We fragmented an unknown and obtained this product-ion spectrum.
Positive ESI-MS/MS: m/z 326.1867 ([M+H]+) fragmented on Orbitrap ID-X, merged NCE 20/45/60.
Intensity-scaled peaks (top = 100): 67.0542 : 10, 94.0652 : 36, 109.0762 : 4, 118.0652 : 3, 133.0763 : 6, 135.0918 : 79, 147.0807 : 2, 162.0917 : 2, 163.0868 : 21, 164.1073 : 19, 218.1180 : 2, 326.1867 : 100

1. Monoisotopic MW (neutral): 325.1790
2. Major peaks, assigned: 163.0868 C9H11N2O+; 135.0918 C8H11N2+; 94.0652 C6H8N+
3. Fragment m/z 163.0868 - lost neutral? C10H13NO
4. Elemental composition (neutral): C19H23N3O2
5. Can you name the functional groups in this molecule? amide; methoxy; benzene ring; imidazole
6. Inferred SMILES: COc1ccc2c(c1)CCN(C(=O)C1CCc3nc(C)[nH]c3C1)C2
